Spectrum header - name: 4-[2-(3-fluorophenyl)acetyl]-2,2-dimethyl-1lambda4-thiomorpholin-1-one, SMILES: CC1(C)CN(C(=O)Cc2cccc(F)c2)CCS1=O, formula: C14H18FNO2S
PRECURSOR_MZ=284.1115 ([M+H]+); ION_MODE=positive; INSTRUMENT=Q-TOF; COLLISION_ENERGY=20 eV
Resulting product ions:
TALL:
284.112 [C14H19FNO2S+] 208.114 [C12H15FNO+]
MEDIUM:
130.070 [C6H12NS+] 148.080 [C6H14NOS+] 72.082 [C4H10N+] 109.046 [C7H6F+]
SHORT:
77.006 [C2H5OS+] 102.038 [C4H8NS+]
